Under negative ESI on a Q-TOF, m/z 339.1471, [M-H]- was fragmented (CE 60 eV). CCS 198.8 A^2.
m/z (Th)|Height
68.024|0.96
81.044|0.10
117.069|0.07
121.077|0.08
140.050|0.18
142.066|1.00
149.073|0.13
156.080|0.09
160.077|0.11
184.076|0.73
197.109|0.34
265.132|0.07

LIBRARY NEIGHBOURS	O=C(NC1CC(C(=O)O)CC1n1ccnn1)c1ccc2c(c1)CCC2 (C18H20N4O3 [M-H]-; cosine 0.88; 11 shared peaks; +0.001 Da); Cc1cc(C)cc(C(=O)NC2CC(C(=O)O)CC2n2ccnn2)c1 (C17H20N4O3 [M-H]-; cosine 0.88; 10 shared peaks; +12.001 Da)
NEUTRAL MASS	340.1535
CANDIDATE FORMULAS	C12H26Cl2N6O (-0.4 ppm), C18H20N4O3 (+2.5 ppm), C13H26F2N4S2 (-6.8 ppm), C13H18F2N8O (-8.2 ppm), C15H21F5N2O (-8.9 ppm); 48 CHNOPSFCl formulas within 10 ppm
FORMULA	C18H20N4O3
NAME	(3R,4S)-3-(4-cyclopropylbenzamido)-4-(1H-1,2,3-triazol-1-yl)cyclopentane-1-carboxylic acid
SMILES	O=C(NC1CC(C(=O)O)CC1n1ccnn1)c1ccc(C2CC2)cc1
